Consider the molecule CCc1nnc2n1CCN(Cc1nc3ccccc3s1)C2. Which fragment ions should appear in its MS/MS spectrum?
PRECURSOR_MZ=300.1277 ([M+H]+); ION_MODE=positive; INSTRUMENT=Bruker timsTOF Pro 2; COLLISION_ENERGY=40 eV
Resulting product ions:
97.0644;4% [C4H7N3+]
98.0723;4% [C4H8N3+]
104.0504;3%
110.0721;11% [C5H8N3+]
124.0879;27% [C6H10N3+]
135.0927;3%
136.0885;2% [C7H10N3+]
148.0224;59% [C8H6NS+]
150.0379;5% [C8H8NS+]
151.0984;100% [C7H11N4+]
152.1059;60% [C7H12N4+]
165.1144;9% [C8H13N4+]
175.0346;3% [C9H7N2S+]
190.0569;4% [C10H10N2S+]
CCS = 164.3
